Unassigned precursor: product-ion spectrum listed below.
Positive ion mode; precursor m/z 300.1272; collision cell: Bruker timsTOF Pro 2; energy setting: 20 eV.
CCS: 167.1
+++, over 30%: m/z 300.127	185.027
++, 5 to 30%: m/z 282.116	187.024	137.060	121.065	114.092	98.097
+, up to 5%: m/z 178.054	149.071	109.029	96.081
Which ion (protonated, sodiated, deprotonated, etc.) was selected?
[M+H]+
Exact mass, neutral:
299.1191
Precursor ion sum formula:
C14H22NO4S+
Looking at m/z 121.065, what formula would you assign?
C8H9O+
Neutral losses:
H2O (water) to 282.116
Identify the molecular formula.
C14H21NO4S
Note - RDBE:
5
Which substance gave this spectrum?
[(3S,4S)-1-(4-ethoxybenzenesulfonyl)-4-methylpyrrolidin-3-yl]methanol
What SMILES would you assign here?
CCOc1ccc(S(=O)(=O)N2CC(C)C(CO)C2)cc1
